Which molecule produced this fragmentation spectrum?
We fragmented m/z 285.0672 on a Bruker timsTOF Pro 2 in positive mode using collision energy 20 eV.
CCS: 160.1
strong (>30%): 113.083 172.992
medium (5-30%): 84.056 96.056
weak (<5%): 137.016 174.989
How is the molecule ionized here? [M+H]+
Formula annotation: C12H14Cl2N4
Elucidated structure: CC(NCc1ncnn1C)c1ccc(Cl)cc1Cl
